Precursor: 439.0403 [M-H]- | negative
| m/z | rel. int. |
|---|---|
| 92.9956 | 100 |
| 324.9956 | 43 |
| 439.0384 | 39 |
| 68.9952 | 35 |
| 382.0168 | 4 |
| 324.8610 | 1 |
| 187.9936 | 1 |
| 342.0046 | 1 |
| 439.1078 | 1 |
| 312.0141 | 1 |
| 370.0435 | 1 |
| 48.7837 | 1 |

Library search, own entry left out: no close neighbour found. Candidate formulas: C16H11ClF6N4O2 (+0.2 ppm), C12H15F2N6O6PS (-0.8 ppm), C14H17ClN2O12 (+1.3 ppm), C26H9N4O2P (+2.9 ppm); 188 CHNOPSFCl formulas within 5 ppm. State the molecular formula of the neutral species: C16H11ClF6N4O2. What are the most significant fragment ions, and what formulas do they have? 68.9952 CF3-. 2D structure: Cn1c2c(c(=O)n(C)c1=O)C(C(F)(F)F)(C(F)(F)F)N=C(c1ccc(Cl)cc1)N2. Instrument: Orbitrap ID-X, MSn scans merged into one pseudo-MS2. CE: merged NCE 20/30/40/60.
